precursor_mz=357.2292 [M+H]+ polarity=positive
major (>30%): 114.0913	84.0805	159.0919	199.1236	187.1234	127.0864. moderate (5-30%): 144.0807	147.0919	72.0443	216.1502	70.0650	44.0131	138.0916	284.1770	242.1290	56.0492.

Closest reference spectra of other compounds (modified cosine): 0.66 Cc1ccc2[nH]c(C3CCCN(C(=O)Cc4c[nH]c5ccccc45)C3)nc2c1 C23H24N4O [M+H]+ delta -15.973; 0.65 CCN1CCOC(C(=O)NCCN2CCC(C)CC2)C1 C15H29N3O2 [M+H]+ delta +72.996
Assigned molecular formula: C20H28N4O2
Enter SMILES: CCNC(=O)CCCC(=O)N1CCCC(c2nc3ccc(C)cc3[nH]2)C1
Name: N-ethyl-5-[3-(5-methyl-1H-1,3-benzodiazol-2-yl)piperidin-1-yl]-5-oxopentanamide
MS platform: Orbitrap ID-X
Which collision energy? NCE 60%
